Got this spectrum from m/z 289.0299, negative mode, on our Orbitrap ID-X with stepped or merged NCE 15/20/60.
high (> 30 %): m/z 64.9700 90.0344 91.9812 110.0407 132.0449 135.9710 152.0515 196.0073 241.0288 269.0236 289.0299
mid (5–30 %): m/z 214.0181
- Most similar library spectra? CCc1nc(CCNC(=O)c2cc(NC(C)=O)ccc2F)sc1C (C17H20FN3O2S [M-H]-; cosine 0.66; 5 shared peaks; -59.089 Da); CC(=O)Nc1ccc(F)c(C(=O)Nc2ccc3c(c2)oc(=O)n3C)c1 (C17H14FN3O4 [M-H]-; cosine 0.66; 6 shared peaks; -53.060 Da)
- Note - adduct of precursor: [M-H]-
- Which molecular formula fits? C10H11FN2O5S
- Detected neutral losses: FH (hydrogen fluoride) to 269.0236
- Elucidated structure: CC(=O)Nc1ccc(S(=O)(=O)NCC(=O)O)c(F)c1
